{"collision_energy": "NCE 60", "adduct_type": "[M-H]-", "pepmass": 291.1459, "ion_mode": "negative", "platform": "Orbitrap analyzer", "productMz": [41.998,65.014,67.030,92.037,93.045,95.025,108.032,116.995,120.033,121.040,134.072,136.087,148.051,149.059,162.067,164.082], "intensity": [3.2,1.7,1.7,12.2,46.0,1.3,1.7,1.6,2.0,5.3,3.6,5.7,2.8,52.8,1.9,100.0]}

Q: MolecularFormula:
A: C14H20N4O3
Q: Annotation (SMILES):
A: CN(C)C(=O)c1cc(NC(=O)NC2(C)CCOC2)ccn1
Q: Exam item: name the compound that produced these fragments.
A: N,N-dimethyl-4-{[(3-methyloxolan-3-yl)carbamoyl]amino}pyridine-2-carboxamide
